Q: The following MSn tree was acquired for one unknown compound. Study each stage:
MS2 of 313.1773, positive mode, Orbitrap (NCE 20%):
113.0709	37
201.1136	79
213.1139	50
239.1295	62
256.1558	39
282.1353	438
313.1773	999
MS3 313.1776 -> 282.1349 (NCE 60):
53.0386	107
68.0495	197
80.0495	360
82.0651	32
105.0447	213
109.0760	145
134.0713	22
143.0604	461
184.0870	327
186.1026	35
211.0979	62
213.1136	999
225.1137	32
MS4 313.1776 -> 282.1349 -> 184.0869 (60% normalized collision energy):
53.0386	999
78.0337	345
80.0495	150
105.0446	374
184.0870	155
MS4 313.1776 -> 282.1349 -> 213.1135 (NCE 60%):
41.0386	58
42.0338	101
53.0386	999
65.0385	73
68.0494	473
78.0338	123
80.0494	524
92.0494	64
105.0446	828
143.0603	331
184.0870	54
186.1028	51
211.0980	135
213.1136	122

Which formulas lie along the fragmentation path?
C16H21N6O+ -(CH5N)-> C15H16N5O+ -(C4H6N2O)-> C11H10N3+
C16H21N6O+ -(CH5N)-> C15H16N5O+ -(C3H3NO)-> C12H13N4+
{"adduct": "[M+H]+", "formula": "C16H20N6O", "smiles": "CNC(=O)NC1CN(c2nc(-c3ccncc3)nc(C)c2C)C1"}
